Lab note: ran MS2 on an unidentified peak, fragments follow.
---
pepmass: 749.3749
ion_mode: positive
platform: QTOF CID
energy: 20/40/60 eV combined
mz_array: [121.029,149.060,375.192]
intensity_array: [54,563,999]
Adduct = [2M+H]+
Neutral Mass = 374.1842
Precursor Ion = C40H53N4O10+
Fragments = 375.192 C20H27N2O5+, 149.060 C9H9O2+, 121.029 C7H5O2+
Formula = C20H26N2O5
Rdbe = 9
Groups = carboxylic acid, amide, benzene ring, piperidine
Smiles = CCOc1ccc(C(=O)N2CCC(NC(=O)C3(C(=O)O)CCC3)CC2)cc1
